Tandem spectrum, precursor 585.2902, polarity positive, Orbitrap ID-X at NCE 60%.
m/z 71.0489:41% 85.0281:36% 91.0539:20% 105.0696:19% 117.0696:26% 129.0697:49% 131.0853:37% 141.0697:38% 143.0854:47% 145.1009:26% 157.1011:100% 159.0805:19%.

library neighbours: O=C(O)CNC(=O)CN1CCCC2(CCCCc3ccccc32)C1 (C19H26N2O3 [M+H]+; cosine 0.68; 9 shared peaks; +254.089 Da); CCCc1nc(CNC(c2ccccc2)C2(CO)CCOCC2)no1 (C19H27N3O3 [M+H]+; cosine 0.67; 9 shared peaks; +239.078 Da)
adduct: [M+H]+
formula: C29H44O12
fragments: 157.1011 C12H13+, 143.0854 C11H11+, 141.0697 C11H9+, 131.0853 C10H11+, 129.0697 C10H9+, 117.0696 C9H9+, 85.0281 C4H5O2+, 71.0489 C4H7O+
rdbe: 8
class: Lipids and lipid-like molecules > Steroids and steroid derivatives > Steroid lactones
np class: Terpenoids / Steroids
groups: lactone, alcohol, glycoside, steroid-type tetracycle
smiles: CC1OC(OC2CC(O)C3(CO)C4C(O)CC5(C)C(C6=CC(=O)OC6)CCC5(O)C4CCC3(O)C2)C(O)C(O)C1O
name: ouabain
